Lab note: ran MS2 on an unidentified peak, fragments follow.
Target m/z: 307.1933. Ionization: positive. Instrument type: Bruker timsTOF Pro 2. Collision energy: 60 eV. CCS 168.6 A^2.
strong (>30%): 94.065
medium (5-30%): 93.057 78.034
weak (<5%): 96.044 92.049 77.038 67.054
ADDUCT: [M+H]+
NEUTRAL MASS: 306.1856
PRECURSOR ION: C16H24FN4O+
FORMULA: C16H23FN4O
RDBE: 7
GROUPS: secondary amine; tertiary amine; pyrrolidine
SMILES: c1c(CNCC2CC(F)CN2Cc2cc(C)no2)ccn1C
